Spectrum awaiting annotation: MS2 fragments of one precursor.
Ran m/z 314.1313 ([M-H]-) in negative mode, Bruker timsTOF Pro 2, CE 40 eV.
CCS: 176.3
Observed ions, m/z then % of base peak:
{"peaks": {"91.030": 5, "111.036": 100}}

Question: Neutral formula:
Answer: C17H18FN3O2
Question: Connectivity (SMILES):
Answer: C(=O)(NCc1ccccc1OC1CCC1)Nc1ccncc1F
